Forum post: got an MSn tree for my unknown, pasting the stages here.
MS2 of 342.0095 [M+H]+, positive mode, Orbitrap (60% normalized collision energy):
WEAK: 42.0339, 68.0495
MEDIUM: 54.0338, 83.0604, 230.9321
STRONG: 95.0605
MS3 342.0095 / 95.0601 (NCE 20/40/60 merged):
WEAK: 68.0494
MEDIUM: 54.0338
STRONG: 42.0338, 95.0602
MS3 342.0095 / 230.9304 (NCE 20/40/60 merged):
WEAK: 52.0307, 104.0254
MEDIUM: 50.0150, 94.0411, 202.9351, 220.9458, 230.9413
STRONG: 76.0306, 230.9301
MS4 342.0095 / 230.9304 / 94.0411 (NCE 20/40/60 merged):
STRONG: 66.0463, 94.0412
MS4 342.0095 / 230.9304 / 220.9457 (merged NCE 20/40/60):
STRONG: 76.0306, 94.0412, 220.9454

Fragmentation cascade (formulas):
C12H13IN3O+, minus C7H6INO gives C5H7N2+
C12H13IN3O+, minus C5H9N3 gives C7H4IO+
1. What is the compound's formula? C12H12IN3O
2. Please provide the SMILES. Cn1cc(CNC(=O)c2cccc(I)c2)cn1
